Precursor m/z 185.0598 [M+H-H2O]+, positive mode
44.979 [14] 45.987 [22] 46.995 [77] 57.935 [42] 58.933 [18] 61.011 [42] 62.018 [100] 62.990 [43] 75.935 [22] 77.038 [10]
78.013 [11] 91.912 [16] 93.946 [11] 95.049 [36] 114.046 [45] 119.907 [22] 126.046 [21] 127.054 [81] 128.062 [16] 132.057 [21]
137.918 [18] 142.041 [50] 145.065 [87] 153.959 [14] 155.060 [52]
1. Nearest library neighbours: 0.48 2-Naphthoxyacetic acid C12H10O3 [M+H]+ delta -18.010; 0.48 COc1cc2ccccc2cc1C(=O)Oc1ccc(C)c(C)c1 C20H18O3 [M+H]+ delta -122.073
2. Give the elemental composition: C12H10O3
3. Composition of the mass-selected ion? C12H9O2+
4. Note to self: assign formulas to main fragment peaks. 145.065 C10H9O+, 142.041 C10H6O+, 127.054 C10H7+, 126.046 C10H6+, 114.046 C9H6+
5. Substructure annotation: carboxylic acid, methoxy, benzene ring
6. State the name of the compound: 3-Methoxy-2-naphthoic acid
7. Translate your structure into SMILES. COc1cc2ccccc2cc1C(=O)O
8. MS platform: Orbitrap ID-X
9. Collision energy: NCE 60
